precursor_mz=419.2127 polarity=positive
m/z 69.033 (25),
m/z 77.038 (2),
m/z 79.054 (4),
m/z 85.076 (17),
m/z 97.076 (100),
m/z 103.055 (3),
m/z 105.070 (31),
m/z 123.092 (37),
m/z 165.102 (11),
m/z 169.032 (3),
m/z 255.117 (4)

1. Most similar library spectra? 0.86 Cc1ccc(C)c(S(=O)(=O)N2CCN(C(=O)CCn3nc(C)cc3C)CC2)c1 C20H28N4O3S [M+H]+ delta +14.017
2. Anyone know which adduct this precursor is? [M+H]+
3. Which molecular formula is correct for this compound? C21H30N4O3S
4. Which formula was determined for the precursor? C21H31N4O3S+
5. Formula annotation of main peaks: 123.092 C7H11N2+, 105.070 C8H9+, 97.076 C5H9N2+, 85.076 C4H9N2+, 69.033 C4H5O+
6. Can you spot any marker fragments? 77.038 = phenyl
7. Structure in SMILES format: Cc1cc(C)n(C(C)CC(=O)N2CCN(S(=O)(=O)c3ccc(C)c(C)c3)CC2)n1
8. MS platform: Bruker timsTOF Pro 2
9. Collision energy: 60 eV
10. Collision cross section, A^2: 199.3
